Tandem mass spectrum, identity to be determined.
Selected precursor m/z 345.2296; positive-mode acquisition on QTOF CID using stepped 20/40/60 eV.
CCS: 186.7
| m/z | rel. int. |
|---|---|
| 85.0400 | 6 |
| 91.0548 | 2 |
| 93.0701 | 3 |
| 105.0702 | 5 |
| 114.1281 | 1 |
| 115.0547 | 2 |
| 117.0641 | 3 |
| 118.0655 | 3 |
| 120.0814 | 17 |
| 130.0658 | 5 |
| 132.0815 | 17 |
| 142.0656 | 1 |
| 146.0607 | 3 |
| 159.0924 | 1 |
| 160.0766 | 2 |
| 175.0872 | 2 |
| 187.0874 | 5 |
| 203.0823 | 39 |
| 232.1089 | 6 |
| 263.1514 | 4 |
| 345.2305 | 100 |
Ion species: [M+H]+. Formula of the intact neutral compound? C19H28N4O2. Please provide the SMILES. CN(Cc1ccccc1CNC(=O)C1CNC(=O)N1)C1CCCCC1.
